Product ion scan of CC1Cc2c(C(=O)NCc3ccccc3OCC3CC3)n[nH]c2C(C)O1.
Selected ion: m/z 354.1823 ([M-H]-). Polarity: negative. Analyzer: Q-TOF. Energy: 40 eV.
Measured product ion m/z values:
(107.061 | 1.000) <C6H7N2->
(310.157 | 0.439) <C18H20N3O2->
(120.045 | 0.244) <C7H6NO->
(134.049 | 0.148) <C7H6N2O->
(150.067 | 0.074) <C7H8N3O->
(255.100 | 0.046)
CCS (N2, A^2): 191.8
